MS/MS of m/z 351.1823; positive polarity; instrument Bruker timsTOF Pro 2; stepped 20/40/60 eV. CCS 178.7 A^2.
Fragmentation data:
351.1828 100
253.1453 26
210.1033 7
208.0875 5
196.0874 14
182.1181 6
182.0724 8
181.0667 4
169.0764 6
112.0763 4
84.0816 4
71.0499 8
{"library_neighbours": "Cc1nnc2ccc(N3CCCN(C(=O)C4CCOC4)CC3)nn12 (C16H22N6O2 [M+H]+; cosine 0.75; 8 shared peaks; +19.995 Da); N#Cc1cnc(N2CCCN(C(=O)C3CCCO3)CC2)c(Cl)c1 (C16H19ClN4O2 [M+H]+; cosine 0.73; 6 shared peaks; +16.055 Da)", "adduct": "[M+H]+", "candidate_formulas": "C20H22N4O2 (+2.1 ppm), C12H26F4N4OS (-3.8 ppm), C17H28F2O3S (+6.6 ppm), C17H26N4O2S (-7.5 ppm), C13H27FN6S2 (+7.9 ppm); 47 CHNOPSFCl formulas within 10 ppm", "formula": "C20H22N4O2", "groups": "amide, nitrile, benzene ring, pyridine", "name": "4-[4-(oxolane-2-carbonyl)-1,4-diazepan-1-yl]quinoline-3-carbonitrile", "smiles": "c1(N2CCCN(C(=O)C3CCCO3)CC2)c(C#N)cnc2ccccc12"}
